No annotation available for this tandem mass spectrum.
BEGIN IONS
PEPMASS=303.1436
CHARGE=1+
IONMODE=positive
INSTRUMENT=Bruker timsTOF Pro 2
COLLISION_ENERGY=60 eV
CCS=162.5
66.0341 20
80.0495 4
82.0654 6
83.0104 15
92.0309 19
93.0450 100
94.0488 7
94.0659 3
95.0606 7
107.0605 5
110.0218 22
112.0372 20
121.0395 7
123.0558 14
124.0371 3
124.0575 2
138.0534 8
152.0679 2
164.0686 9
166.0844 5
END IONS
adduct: [M+H]+
formula: C13H17F3N4O
smiles: n1cc(C)ncc1C(=O)NCC1CCN(CC(F)(F)F)C1
